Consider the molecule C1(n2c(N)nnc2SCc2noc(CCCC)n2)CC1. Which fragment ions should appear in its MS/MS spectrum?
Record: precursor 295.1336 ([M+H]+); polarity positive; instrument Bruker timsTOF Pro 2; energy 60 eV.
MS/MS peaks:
masses: [78.0347, 81.0458, 84.9864, 85.0513, 97.0514, 98.0592, 99.0016, 102.0125, 111.0669, 113.0174, 116.0156, 123.0669, 127.0077, 129.0238, 141.0235, 155.0391]
heights: [8, 18, 29, 10, 8, 19, 51, 9, 20, 9, 47, 69, 12, 21, 100, 17]
ann: [null, "C4H5N2+", "C2HN2S+", "C2H5N4+", "C3H5N4+", null, "C3H3N2S+", null, "C4H7N4+", "C4H5N2S+", null, "C5H7N4+", "C3H3N4S+", "C3H5N4S+", "C4H5N4S+", "C5H7N4S+"]
CCS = 169.4
